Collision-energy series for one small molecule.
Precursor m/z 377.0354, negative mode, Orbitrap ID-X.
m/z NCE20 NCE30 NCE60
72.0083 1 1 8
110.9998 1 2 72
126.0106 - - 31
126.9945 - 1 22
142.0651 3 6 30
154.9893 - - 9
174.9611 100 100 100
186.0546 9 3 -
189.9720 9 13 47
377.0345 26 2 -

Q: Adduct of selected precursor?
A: [M-H]-
Q: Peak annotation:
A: 189.9720 C6H5ClNO2S-; 174.9611 C6H4ClO2S-; 142.0651 C10H8N-; 110.9998 C6H4Cl-
Q: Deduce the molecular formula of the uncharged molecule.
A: C17H15ClN2O4S
Q: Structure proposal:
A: O=C(O)C(Cc1c[nH]c2ccccc12)NS(=O)(=O)c1ccc(Cl)cc1
